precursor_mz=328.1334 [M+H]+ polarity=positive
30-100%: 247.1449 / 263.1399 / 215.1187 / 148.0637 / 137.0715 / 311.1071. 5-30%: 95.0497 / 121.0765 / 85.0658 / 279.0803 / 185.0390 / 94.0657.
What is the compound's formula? C14H21N3O4S. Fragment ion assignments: 311.1071 C14H19N2O4S+, 247.1449 C14H19N2O2+, 215.1187 C13H15N2O+, 148.0637 C8H8N2O+, 95.0497 C6H7O+. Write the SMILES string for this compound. CNc1ccc(S(N)(=O)=O)cc1NC(=O)CC1(OC)CCC1. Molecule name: 2-(1-methoxycyclobutyl)-N-[2-(methylamino)-5-sulfamoylphenyl]acetamide. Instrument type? Bruker timsTOF Pro 2. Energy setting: stepped 20/40/60 eV. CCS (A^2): 179.3.
